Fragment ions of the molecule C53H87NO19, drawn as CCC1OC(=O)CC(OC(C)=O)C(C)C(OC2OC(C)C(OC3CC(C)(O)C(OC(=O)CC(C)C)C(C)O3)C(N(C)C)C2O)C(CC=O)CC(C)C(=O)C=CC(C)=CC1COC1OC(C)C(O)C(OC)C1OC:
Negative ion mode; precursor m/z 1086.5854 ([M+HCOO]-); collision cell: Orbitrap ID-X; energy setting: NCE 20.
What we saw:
(129.092 44) "C7H13O2-"
(157.087 100) "C8H13O3-"
(201.113 39) "C10H17O4-"
(561.304 37)
